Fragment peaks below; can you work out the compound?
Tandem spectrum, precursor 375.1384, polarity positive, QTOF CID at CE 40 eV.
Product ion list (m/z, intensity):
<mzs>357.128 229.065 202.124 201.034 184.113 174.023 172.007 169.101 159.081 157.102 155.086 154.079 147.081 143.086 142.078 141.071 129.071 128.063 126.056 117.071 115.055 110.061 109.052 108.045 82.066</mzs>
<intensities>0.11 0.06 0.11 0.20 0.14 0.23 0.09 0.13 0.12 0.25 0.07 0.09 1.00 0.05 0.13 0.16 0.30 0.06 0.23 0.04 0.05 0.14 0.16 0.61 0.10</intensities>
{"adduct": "[M+H]+", "formula": "C19H22N2O4S", "smiles": "COc1cncc(S(=O)(=O)N2CCC3(CC2)OCCc2ccccc23)c1"}
